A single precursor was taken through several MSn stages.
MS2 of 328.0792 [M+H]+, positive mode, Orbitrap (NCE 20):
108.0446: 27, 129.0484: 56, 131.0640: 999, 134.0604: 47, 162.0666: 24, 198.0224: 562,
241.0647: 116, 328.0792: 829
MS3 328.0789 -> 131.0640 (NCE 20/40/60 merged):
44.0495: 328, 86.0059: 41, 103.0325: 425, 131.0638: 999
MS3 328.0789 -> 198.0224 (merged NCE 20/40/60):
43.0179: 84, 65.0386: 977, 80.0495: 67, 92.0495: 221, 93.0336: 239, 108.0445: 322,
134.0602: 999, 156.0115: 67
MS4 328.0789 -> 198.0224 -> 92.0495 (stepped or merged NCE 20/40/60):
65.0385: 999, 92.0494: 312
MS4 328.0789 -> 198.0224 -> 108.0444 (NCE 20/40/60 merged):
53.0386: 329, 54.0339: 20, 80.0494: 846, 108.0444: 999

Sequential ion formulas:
C13H18N3O3S2+ -(C8H7NO3S)-> C5H11N2S+
C13H18N3O3S2+ -(C5H10N2S)-> C8H8NO3S+ -(C2H2O3S)-> C6H6N+
- Molecular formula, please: C13H17N3O3S2
- Suggested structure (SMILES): CCSC1=NCCN1S(=O)(=O)c1ccc(NC(C)=O)cc1
